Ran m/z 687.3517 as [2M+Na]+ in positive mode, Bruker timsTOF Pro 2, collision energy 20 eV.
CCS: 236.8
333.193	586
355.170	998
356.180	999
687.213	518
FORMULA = C15H23F3N4O
